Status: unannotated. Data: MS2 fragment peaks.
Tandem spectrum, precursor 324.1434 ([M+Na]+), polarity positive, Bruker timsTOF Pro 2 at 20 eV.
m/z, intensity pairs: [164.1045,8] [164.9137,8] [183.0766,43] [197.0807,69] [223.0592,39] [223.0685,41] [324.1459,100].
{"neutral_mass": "301.1539", "precursor_ion": "C15H19N5NaO2+", "fragments": "223.0592 C10H8N4NaO+; 197.0807 C9H10N4Na+", "formula": "C15H19N5O2", "rdbe": "9", "groups": "urea; pyridine; pyrazole", "smiles": "Cc1cc(NC(=O)NCC2CCCO2)n(-c2ccccn2)n1"}
